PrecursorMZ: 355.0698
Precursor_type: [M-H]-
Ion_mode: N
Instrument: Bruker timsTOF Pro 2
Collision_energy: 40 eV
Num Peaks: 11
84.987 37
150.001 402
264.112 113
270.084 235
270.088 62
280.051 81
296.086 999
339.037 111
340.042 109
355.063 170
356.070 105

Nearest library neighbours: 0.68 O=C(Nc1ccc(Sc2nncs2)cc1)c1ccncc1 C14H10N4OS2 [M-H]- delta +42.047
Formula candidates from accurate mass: C14H17N2O7P (-0.7 ppm), C17H16N4OS2 (+1.5 ppm), C12H20O10S (-1.8 ppm); 130 CHNOPSFCl formulas within 10 ppm
Formula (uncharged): C17H16N4OS2
Precursor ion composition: C17H15N4OS2-
Write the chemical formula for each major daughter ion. 340.042 C16H12N4OS2-; 339.037 C16H11N4OS2-; 270.084 C15H14N2OS-; 150.001 C7H4NOS-; 84.987 C2HN2S-
Inferred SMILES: n1ncsc1Sc1ccc(NC(=O)c2cccc(N(C)C)c2)cc1
